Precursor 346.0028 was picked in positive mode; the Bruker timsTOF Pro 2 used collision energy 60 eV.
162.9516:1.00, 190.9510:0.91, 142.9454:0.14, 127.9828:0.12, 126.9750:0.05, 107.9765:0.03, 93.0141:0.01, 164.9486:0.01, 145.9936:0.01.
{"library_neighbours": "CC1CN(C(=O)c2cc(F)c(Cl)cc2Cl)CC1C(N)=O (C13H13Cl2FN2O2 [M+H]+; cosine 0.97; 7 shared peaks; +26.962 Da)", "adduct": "[M+H]+", "formula": "C12H9Cl2F4NO2", "smiles": "O=C(c1cc(F)c(Cl)cc1Cl)N1CCC(O)(C(F)(F)F)C1"}
